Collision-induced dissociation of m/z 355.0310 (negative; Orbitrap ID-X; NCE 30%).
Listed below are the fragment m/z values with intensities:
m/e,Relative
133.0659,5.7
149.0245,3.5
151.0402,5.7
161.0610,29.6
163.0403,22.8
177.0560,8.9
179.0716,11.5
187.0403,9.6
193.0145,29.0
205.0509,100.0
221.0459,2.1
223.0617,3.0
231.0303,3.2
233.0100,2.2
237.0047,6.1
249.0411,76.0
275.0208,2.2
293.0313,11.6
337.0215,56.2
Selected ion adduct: [M-H]-
Candidate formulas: C14H3F3N8O (+0.2 ppm), C10H17ClN4O4S2 (+0.8 ppm), C14H12O11 (+0.9 ppm); 76 CHNOPSFCl formulas within 5 ppm
Which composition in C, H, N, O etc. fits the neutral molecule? C14H12O11
Peak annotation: 337.0215 C14H9O10-; 293.0313 C13H9O8-; 249.0411 C12H9O6-; 237.0047 C10H5O7-; 193.0145 C9H5O5-; 163.0403 C9H7O3-; 151.0402 C8H7O3-; 149.0245 C8H5O3-
Functional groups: carboxylic acid, lactone, phenol, benzene ring
Structure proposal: O=C(O)CC(C(=O)O)C1c2c(cc(O)c(O)c2O)C(=O)OC1C(=O)O
Q: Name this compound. (2R)-2-[(3S)-3-carboxy-5,6,7-trihydroxy-1-oxo-3,4-dihydro-1H-2-benzopyran-4-yl]butanedioic acid
Found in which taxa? Phyllanthus emblica, Terminalia chebula, Terminalia citrina
